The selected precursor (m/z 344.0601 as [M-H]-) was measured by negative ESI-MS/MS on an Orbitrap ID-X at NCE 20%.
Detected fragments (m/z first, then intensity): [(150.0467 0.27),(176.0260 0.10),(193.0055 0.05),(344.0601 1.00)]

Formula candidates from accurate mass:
C11H14F3NO8 (+0.7 ppm), C17H13ClFN3O2 (-1.9 ppm), C11H13F5N3O2P (+2.4 ppm), C18H11N5OS (-3.1 ppm), C18H17ClNO2P (-3.4 ppm); 47 CHNOPSFCl formulas within 5 ppm
Which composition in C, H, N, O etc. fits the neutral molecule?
C17H13ClFN3O2
Putative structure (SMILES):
n1[nH]c2ccc(F)cc2c1NC(=O)C1CCOc2ccc(Cl)cc21
